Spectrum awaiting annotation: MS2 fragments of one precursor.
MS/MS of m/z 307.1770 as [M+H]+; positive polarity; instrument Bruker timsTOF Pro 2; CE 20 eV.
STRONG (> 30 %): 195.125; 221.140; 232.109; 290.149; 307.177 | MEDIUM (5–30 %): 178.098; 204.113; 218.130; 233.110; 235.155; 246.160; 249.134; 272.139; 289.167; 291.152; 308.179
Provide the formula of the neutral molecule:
C15H22N4O3
Which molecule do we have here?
3-{1-[2-(prop-2-en-1-yloxy)propanoyl]piperidin-3-yl}-1H-pyrazole-5-carboxamide
Any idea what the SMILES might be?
C=CCOC(C)C(=O)N1CCCC(c2cc(C(N)=O)[nH]n2)C1
